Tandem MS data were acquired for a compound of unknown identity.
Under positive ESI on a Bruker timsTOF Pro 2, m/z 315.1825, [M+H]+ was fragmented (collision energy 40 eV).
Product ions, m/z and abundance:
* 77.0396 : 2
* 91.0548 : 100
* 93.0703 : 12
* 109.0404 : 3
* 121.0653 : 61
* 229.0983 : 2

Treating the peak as [M+H]+ leaves a neutral of 315.1825 - 1.0073 = 314.1752 Da.
Considering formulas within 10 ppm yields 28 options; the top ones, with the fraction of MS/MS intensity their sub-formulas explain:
C14H23FN4O3 -0.6 ppm, 100%
C10H22N10S +0.8 ppm, 100%
C17H22N4O2 +3.0 ppm, 100%
C12H23ClN8 +5.7 ppm, 100%
Product-ion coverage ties C17H22N4O2 with C10H22N10S; formula assigned as C17H22N4O2 (+3.0 ppm, RDBE 9).
Fragment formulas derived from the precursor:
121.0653 C8H9O+, loss of C9H14N4O
93.0703 C7H9+, loss of C10H14N4O2
91.0548 C7H7+, loss of C10H16N4O2; benzyl/tropylium
Proposed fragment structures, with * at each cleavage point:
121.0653 *Cc1ccccc1OC
93.0703 *Cc1ccccc1*
91.0548 *Cc1ccccc1*
Taken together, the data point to COc1ccccc1CN1CCN(C(=O)c2cc(C)n[nH]2)CC1 (C17H22N4O2).
